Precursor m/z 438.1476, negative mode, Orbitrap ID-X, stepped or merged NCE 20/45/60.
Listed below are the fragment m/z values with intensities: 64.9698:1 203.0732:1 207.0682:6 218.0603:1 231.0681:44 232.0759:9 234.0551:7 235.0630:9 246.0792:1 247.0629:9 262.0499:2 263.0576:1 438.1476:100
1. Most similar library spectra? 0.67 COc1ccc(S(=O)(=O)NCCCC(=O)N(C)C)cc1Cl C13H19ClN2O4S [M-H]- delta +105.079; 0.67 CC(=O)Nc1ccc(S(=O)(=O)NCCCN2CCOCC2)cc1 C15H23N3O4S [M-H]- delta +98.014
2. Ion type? [M-H]-
3. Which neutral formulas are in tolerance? C22H28F2NO2PS (+0.5 ppm), C24H18FN7O (-1.8 ppm), C19H21N9O2S (+2.2 ppm), C23H25N3O4S (-3.9 ppm); 101 CHNOPSFCl formulas within 5 ppm
4. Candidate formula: C23H25N3O4S
5. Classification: Isoquinolines and derivatives / Isoquinolones and derivatives
6. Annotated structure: c1c(S(=O)(=O)NCCCN2CCOCC2)ccc2c1Cc1c-2[nH]c(=O)c2ccccc12
